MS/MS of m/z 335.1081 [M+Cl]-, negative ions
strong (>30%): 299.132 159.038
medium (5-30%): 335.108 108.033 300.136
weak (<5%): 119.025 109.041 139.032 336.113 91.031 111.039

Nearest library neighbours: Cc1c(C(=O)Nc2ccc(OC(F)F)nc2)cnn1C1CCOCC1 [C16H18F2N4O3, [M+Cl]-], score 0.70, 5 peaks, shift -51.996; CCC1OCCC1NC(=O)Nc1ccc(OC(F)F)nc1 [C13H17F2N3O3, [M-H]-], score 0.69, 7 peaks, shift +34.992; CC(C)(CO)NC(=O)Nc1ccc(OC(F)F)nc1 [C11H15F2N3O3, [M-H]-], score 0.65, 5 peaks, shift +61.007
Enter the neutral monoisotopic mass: 300.1398
Which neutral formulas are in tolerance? C8H19ClF2N8 (-0.8 ppm), C12H22F2O6 (+0.8 ppm), C13H18F2N4O2 (-3.6 ppm), C13H23F3O2S (+5.4 ppm), C16H20N4S (-7.2 ppm); 33 CHNOPSFCl formulas within 10 ppm
Formula: C13H18F2N4O2
MS2 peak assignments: 299.132 C13H17F2N4O2-; 159.038 C6H5F2N2O-; 119.025 C6H3N2O-
Parent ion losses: ClH (hydrogen chloride) to 299.132
Structural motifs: secondary amine; urea; pyridine; pyrrolidine
Proposed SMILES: c1(NC(=O)NC2CCNC2(C)C)ccc(OC(F)F)nc1
MS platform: Bruker timsTOF Pro 2
CE: stepped 20/40/60 eV
CCS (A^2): 256.7
